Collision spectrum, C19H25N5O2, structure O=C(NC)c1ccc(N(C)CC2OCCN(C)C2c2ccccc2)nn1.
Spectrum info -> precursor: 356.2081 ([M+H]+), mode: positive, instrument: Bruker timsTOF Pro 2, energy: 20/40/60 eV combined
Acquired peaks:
strong (>30%): 356.2092 [C19H26N5O2+] 179.0934 [C8H11N4O+]
medium (5-30%): 281.1406 [C16H17N4O+] 190.1233 [C12H16NO+] 188.1073 [C12H14NO+] 148.0510 [C7H6N3O+] 122.0718 [C6H8N3+] 115.0545 [C9H7+] 108.0561 [C5H6N3+] 93.0450 [C5H5N2+]
weak (<5%): 120.0558 [C6H6N3+] 99.0682
CCS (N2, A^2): 187.4
